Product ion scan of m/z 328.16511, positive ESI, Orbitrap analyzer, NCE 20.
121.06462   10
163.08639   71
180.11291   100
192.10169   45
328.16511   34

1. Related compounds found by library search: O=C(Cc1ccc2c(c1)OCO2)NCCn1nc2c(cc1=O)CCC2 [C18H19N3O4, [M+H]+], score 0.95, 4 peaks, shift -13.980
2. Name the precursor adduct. [M+H]+
3. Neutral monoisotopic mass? 327.1583
4. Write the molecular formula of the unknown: C18H21N3O3
5. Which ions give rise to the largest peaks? 192.10169 C11H14NO2+, 180.11291 C9H14N3O+, 163.08639 C9H11N2O+, 121.06462 C8H9O+
6. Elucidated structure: COc1ccccc1CC(=O)NCCn1nc(C2CC2)ccc1=O
